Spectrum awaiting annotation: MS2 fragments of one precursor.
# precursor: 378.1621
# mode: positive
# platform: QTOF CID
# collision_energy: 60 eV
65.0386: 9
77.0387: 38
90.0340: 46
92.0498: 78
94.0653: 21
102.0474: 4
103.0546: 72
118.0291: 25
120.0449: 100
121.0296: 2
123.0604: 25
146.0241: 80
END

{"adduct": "[M+H]+", "precursor_ion": "C22H21FN3O2+", "formula": "C22H20FN3O2", "smiles": "O=C(Nc1ccccc1)Nc1ccc(C(=O)NCCc2cccc(F)c2)cc1", "name": "N-[2-(3-fluorophenyl)ethyl]-4-[(phenylcarbamoyl)amino]benzamide"}
